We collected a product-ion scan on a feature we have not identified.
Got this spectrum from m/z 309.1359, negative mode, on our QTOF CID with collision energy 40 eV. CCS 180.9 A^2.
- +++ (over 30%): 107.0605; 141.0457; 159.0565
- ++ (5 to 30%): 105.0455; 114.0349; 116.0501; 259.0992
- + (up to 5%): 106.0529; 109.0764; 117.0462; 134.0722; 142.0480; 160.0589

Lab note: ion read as [M-H]-, so M = 309.1359 + 1.0073 = 310.1432 Da.
Mass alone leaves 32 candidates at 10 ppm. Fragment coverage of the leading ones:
C17H18N4O2 +0.6 ppm, 96%
C14H19FN4O3 -3.0 ppm, 98%
C15H23N2O3P -4.7 ppm, 98%
C10H15FN10O +5.6 ppm, 98%
Fragment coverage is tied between C17H18N4O2 and C14H19FN4O3; the assignment is C17H18N4O2 (+0.6 ppm, RDBE 11).
Product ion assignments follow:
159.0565 C9H7N2O-, loss of C8H10N2O
141.0457 C9H5N2-, loss of C8H12N2O2
116.0501 C8H6N-, loss of C9H11N3O2
114.0349 C8H4N-, loss of C9H13N3O2
107.0605 C6H7N2-, loss of C11H10N2O2
Suggested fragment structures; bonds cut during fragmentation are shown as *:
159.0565 *N(*)C(=O)c1cccc2cc[nH]c12
116.0501 *c1cccc2cc[nH]c12
114.0349 *c1cccc2cc[nH]c12
The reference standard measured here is 7-[(2S,4R)-2-(1H-imidazol-2-yl)-4-methoxypyrrolidine-1-carbonyl]-1H-indole, C17H18N4O2, COC1CC(c2ncc[nH]2)N(C(=O)c2cccc3cc[nH]c23)C1.
Heads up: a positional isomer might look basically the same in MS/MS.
